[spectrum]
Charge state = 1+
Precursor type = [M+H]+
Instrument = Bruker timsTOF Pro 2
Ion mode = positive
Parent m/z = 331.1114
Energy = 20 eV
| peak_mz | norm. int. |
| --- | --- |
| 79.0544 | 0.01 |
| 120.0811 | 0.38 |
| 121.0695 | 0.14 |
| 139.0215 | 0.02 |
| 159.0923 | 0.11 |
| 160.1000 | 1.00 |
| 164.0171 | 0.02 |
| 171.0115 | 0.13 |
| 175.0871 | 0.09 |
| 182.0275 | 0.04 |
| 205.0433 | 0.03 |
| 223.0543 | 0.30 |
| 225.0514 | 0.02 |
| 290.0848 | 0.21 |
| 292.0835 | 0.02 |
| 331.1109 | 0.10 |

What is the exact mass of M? 330.1038
Which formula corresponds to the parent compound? C17H18N2O3S
Label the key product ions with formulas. 223.0543 C10H11N2O2S+, 160.1000 C10H12N2+, 120.0811 C8H10N+
Double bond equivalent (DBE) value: 10
Give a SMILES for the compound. COc1ccccc1S(=O)(=O)N(CCC#N)c1cccc(C)c1
